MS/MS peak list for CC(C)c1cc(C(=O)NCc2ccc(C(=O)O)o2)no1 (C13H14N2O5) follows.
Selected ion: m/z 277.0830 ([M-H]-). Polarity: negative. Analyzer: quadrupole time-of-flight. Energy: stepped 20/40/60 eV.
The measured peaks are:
intense	110.061 [C6H8NO-]
moderate	218.070 [C11H10N2O3-] 137.036 [C6H5N2O2-]
faint	153.067 [C7H9N2O2-]
CCS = 166.6
